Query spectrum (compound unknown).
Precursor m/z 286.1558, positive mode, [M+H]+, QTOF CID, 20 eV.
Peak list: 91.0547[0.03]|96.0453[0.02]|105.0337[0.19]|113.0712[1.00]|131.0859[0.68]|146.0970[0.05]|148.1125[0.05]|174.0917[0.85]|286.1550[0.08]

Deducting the [M+H]+ adduct from the precursor gives 286.1558 - 1.0073 = 285.1485 Da.
10 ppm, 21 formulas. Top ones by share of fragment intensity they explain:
C13H20FN3O3 -1.2 ppm, 70%
C7H21FN7O2P +2.4 ppm, 92%
C16H19N3O2 +2.8 ppm, 99%
C9H16FN9O +8.2 ppm, 99%
Fragment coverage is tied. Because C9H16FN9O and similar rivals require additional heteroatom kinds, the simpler C16H19N3O2 is chosen (+2.8 ppm; RDBE 9).
Here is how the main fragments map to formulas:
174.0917 C11H12NO+, loss of C5H8N2O
148.1125 C10H14N+, loss of C6H6N2O2
146.0970 C10H12N+, loss of C6H8N2O2
131.0859 C10H11+, loss of C6H9N3O2
113.0712 C5H9N2O+, loss of C11H11NO
Substructures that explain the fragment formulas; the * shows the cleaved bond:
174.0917 *C(=O)N1CCCC1c1ccccc1
148.1125 *N1CCCC1c1ccccc1
146.0970 *N1CCCC1c1ccccc1
131.0859 *CCCC(*)c1ccccc1
The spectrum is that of N-[(5-methyl-1,2-oxazol-3-yl)methyl]-2-phenylpyrrolidine-1-carboxamide, C16H19N3O2, SMILES Cc1cc(CNC(=O)N2CCCC2c2ccccc2)no1.
